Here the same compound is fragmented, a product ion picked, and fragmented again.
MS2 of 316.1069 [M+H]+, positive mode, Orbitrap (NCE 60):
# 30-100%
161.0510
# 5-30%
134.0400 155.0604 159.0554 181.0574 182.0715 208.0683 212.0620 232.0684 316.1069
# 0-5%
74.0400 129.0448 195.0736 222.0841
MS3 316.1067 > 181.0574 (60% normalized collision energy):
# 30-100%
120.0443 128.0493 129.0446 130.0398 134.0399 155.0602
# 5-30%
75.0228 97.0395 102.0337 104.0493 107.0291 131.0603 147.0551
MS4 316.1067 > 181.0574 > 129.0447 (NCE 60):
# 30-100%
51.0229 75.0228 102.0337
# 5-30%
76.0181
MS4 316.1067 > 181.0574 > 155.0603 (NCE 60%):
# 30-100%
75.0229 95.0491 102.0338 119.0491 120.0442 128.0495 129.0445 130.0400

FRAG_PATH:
C14H14F4N3O+ -(C5H7F2NO)-> C9H7F2N2+ -(CH2F2)-> C8H5N2+
{"formula": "C14H13F4N3O", "smiles": "FC(F)c1nc(N2CCOC(C(F)F)C2)c2ccccc2n1"}
